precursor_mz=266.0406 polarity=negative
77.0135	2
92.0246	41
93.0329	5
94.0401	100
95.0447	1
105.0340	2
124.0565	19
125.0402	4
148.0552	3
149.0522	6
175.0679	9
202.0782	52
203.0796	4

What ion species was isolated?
[M-H]-
Which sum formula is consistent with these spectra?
C11H10FN3O2S
Proposed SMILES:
Cc1ccc(S(=O)(=O)Nc2ncccn2)cc1F
MS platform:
Bruker timsTOF Pro 2
CE:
40 eV
CCS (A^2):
165.3
